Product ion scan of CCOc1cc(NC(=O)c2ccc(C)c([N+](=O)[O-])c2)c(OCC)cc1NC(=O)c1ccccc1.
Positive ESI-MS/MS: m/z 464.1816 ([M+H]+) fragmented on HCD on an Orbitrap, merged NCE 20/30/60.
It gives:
53.0383|2
77.0382|4 <C6H5+>
95.0487|16
105.0331|100 <C7H5O+>
164.0340|4 <C8H6NO3+>
342.1441|7 <C18H20N3O4+>
343.1518|5
464.1806|3 <C25H26N3O6+>
